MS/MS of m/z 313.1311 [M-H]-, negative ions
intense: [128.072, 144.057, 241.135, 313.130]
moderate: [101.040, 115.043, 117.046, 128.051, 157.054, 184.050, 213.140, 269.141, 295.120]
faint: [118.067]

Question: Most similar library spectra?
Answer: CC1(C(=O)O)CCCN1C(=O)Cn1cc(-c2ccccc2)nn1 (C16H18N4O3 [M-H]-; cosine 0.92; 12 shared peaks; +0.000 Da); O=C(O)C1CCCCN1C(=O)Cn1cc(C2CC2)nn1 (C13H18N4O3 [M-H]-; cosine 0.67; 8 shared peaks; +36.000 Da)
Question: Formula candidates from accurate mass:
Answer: C16H18N4O3 (+1.5 ppm), C10H24Cl2N6O (-1.6 ppm), C13H22ClF3N2O (+3.5 ppm), C16H18F4N2 (-7.1 ppm), C13H22N4O3S (-9.2 ppm); 40 CHNOPSFCl formulas within 10 ppm
Question: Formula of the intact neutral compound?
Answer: C16H18N4O3
Question: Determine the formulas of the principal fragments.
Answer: 295.120 C16H15N4O2-; 269.141 C15H17N4O-; 184.050 C10H6N3O-; 144.057 C8H6N3-; 128.072 C6H10NO2-
Question: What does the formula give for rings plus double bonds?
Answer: 10
Question: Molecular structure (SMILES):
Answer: O=C(O)C1CCCCN1C(=O)Cn1cc(-c2ccccc2)nn1
Question: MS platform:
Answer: Bruker timsTOF Pro 2
Question: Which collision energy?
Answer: 20/40/60 eV combined
Question: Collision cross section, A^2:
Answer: 178.9
